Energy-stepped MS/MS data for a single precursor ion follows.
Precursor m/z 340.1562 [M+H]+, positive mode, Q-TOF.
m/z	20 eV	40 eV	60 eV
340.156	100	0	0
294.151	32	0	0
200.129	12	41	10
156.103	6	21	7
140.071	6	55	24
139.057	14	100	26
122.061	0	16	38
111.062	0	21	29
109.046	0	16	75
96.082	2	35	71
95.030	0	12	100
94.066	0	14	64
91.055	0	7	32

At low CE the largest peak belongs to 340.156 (C17H23FNO5+); by high CE, 95.030 (C6H4F+) is largest.
- Peak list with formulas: 294.151 C16H21FNO3+; 200.129 C10H18NO3+; 156.103 C8H14NO2+; 140.071 C7H10NO2+; 139.057 C8H8FO+; 111.062 C7H8F+; 109.046 C7H6F+; 96.082 C6H10N+
- Write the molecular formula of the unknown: C17H22FNO5
- Structure, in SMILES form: COCC1(C(=O)O)CCN(C(=O)C(C)Oc2cccc(F)c2)CC1
- What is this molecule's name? 1-[2-(3-fluorophenoxy)propanoyl]-4-(methoxymethyl)piperidine-4-carboxylic acid
